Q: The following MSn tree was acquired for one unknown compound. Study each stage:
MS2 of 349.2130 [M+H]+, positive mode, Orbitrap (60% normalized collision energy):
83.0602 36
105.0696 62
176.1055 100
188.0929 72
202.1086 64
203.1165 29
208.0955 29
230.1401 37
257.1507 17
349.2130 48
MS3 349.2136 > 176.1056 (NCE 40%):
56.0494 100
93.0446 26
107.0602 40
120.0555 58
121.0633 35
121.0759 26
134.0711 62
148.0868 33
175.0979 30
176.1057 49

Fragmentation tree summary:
C20H25N6+ -(C11H13N2)-> C9H12N4+
1. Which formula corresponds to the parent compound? C20H24N6
2. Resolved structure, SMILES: Cc1nccn1-c1cc(N2CCN(CCc3ccccc3)CC2)ncn1
